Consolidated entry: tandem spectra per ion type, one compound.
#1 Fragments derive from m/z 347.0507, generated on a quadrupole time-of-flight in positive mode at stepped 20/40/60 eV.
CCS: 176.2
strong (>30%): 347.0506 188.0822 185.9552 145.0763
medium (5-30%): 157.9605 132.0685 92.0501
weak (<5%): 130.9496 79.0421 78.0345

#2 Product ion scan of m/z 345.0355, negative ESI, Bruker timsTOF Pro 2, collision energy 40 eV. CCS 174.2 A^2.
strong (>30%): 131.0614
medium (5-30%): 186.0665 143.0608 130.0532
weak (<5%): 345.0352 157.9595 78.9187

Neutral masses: 346.0434 from 347.0507 as [M+H]+, 346.0428 from 345.0355 as [M-H]-.
{"formula": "C15H15BrN4O", "fragments": "from the [M+H]+ precursor, 188.0822 C10H10N3O+, 185.9552 C6H5BrNO+, 157.9605 C5H5BrN+, 145.0763 C9H9N2+, 92.0501 C6H6N+", "smiles": "Cn1cc(Br)cc1C(=O)NCCc1nc2ccccc2[nH]1", "name": "N-[2-(1H-1,3-benzodiazol-2-yl)ethyl]-4-bromo-1-methyl-1H-pyrrole-2-carboxamide"}
